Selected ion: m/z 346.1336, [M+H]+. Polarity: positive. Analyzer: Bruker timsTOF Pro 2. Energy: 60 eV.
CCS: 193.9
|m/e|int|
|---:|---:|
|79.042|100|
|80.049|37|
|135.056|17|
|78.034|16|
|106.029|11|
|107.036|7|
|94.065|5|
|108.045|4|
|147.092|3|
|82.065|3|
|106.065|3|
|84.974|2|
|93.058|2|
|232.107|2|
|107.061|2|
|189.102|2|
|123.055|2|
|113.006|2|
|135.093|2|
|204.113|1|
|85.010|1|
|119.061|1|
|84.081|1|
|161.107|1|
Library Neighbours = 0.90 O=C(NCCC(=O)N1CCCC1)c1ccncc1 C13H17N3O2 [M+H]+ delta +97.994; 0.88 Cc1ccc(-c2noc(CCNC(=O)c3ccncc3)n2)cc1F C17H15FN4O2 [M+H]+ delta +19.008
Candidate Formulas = C16H19N5O2S (+1.1 ppm), C14H21FN3O4P (+2.8 ppm), C9H19F3N7O2P (-7.7 ppm); 64 CHNOPSFCl formulas within 10 ppm
Formula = C16H19N5O2S
Smiles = CCc1nnsc1C(=O)NC1CCN(C(=O)c2ccncc2)CC1
Name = 4-ethyl-N-[1-(pyridine-4-carbonyl)piperidin-4-yl]-1,2,3-thiadiazole-5-carboxamide
